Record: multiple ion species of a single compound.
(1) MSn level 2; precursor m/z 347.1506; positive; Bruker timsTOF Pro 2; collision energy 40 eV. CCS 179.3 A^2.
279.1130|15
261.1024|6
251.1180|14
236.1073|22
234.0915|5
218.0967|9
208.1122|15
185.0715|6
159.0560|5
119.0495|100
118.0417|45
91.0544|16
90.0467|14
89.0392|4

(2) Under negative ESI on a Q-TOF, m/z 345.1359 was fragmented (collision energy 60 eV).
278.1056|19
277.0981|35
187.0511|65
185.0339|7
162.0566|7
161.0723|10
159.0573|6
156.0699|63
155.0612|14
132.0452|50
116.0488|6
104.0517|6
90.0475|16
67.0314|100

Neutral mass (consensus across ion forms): 346.1433 from 347.1506 as [M+H]+, 346.1432 from 345.1359 as [M-H]-
Formula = C20H18N4O2
Fragments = from the [M-H]- precursor, 277.0981 C17H13N2O2-, 187.0511 C10H7N2O2-, 156.0699 C10H8N2-, 132.0452 C8H6NO-, 67.0314 C3H3N2-
Smiles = O=C(Nc1ccc2c(c1)C(=O)NCC2)c1ccc(Cn2ccnc2)cc1
